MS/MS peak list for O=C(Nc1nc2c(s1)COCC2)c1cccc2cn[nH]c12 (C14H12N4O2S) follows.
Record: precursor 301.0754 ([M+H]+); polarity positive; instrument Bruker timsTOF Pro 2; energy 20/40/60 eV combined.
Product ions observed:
Intense [>30%]: 145.040 [C8H5N2O+]. Moderate [5-30%]: 90.035 117.046 [C7H5N2+] 301.076 [C14H13N4O2S+]. Faint [<5%]: 127.032 [C5H7N2S+] 139.033 [C6H7N2S+].
Ion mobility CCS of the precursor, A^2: 169.6
